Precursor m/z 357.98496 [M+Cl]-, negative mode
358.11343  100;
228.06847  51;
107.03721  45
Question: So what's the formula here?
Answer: C14H14BrNO3
Question: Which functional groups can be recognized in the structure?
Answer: amide, alcohol, benzene ring, furan, aryl bromide
Question: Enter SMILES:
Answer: O=C(NCCC(O)c1ccoc1)c1cccc(Br)c1
Question: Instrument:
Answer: Orbitrap ID-X
Question: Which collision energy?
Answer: NCE 20/30/60 merged
